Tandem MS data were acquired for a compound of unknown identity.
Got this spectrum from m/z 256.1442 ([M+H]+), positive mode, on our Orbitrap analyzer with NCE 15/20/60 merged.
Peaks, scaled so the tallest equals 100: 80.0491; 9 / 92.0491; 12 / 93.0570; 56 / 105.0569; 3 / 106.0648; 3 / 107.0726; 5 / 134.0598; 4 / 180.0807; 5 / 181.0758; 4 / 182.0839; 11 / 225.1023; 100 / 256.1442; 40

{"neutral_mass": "255.1372", "precursor_ion": "C15H18N3O+", "fragments": "225.1023 C14H13N2O+; 93.0570 C6H7N+; 92.0491 C6H6N+", "neutral_losses": "CH5N (methylamine) to 225.1023", "formula": "C15H17N3O", "rdbe": "9", "groups": "amide; aniline nitrogen; benzene ring; pyridine", "smiles": "c1(C)ccc(C(=O)NC)cc1NCc1ccncc1"}
